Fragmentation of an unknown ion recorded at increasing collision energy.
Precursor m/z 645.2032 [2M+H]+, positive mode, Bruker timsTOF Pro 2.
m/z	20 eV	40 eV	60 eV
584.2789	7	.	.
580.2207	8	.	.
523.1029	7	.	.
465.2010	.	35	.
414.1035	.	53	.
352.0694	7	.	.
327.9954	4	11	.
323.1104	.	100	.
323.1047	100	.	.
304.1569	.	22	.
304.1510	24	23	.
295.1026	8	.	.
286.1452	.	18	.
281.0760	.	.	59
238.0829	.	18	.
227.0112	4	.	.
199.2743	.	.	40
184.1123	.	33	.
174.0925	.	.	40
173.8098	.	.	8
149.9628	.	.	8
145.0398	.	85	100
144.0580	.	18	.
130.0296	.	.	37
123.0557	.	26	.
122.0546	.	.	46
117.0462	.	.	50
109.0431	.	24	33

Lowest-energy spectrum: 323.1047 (C16H12FN6O+) on top. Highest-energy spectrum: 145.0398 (C8H5N2O+) on top.
Which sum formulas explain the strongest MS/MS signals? 323.1047 C16H12FN6O+, 145.0398 C8H5N2O+, 109.0431 C7H6F+
Based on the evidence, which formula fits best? C16H11FN6O
Best-matching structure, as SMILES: c1cc(F)ccc1Cc1noc(-c2cccc(-n3cnnn3)c2)n1
